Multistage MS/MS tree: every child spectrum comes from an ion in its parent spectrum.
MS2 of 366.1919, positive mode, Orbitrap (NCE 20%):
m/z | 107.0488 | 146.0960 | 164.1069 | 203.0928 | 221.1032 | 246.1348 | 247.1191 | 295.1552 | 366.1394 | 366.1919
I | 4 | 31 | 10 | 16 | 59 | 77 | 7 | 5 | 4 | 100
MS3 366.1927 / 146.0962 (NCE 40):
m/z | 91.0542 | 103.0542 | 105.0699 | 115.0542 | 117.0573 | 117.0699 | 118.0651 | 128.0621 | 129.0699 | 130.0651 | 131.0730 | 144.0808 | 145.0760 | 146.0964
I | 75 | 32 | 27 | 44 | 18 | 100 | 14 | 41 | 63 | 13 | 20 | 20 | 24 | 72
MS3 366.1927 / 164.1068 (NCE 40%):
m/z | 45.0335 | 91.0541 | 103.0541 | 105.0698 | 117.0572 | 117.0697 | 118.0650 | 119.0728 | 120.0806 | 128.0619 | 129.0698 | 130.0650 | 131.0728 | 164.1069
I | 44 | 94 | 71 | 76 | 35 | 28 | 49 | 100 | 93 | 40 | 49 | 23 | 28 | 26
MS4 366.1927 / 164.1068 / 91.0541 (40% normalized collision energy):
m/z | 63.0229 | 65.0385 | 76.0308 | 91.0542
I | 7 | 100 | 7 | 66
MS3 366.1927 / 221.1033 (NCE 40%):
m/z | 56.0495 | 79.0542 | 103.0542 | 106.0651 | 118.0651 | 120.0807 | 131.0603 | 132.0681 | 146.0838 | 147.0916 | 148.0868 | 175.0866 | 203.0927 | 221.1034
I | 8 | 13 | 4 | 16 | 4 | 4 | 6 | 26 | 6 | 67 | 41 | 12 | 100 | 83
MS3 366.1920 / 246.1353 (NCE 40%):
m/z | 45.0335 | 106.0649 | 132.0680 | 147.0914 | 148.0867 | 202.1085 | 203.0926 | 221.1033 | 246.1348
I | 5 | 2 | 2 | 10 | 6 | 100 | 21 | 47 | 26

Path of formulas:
C20H24N5O2+, minus C10H12N4O2 gives C10H12N+
C20H24N5O2+, minus C10H10N4O gives C10H14NO+, minus C3H7NO gives C7H7+
C20H24N5O2+, minus C8H8O gives C12H16N5O+
adduct	[M+H]+
formula	C20H23N5O2
smiles	Cc1nn(C)c(C)c1-c1cc(C(=O)N2CCOC(c3ccccc3)C2)[nH]n1
